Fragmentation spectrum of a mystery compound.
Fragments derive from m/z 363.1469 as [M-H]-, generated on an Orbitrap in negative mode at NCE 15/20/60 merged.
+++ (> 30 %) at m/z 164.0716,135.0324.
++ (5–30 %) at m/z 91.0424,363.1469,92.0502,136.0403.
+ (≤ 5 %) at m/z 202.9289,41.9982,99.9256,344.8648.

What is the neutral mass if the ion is [M-H]-? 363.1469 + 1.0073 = 364.1542 Da.
Mass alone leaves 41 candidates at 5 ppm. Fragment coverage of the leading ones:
C14H26Cl2N6O -0.9 ppm, 98%
C17H21FN4O4 -1.4 ppm, 98%
C20H20N4O3 +1.7 ppm, 98%
C18H25N2O4P -2.8 ppm, 98%
C10H18F2N10O3 +2.8 ppm, 98%
Tie-break: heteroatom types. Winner C20H20N4O3 (+1.7 ppm, RDBE 13); runner-up C14H26Cl2N6O needs more element kinds.
Interpretation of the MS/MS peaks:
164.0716 C9H10NO2-, loss of C11H9N3O
136.0403 C7H6NO2-, loss of C13H13N3O
135.0324 C7H5NO2-, loss of C13H14N3O
92.0502 C6H6N-, loss of C14H13N3O3
91.0424 C6H5N-, loss of C14H14N3O3
Product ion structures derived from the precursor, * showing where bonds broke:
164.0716 *Nc1ccc(C(=O)OCC)cc1
136.0403 *Nc1ccc(C(=O)O*)cc1
135.0324 *Nc1ccc(C(=O)O*)cc1
92.0502 *Nc1ccc(*)cc1
Correct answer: CCOC(=O)c1ccc(NC(=O)NCc2ccc(-n3cccn3)cc2)cc1 with formula C20H20N4O3
